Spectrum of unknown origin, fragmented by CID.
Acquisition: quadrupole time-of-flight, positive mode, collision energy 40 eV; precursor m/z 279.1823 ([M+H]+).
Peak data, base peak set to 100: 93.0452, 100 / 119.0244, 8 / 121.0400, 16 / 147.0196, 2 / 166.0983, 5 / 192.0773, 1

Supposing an [M+H]+ ion, M works out to 279.1823 - 1.0073 = 278.1750 Da.
For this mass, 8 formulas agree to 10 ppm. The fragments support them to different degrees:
C14H22N4O2 +2.7 ppm, 98%
C12H27N2O3P -3.3 ppm, 5%
C13H27ClN2O2 -3.9 ppm, 5%
C9H23ClN8 +5.8 ppm, 23%
Fragment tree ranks C14H22N4O2 first (+2.7 ppm, RDBE 6).
Can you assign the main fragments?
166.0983 C8H12N3O+, loss of C6H11NO
121.0400 C6H5N2O+, loss of C8H18N2O
119.0244 C6H3N2O+, loss of C8H20N2O
93.0452 C5H5N2+, loss of C9H18N2O2
Best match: CN(C)C(=O)c1cccc(NC(=O)NC(CC)CC)n1 [C14H22N4O2]
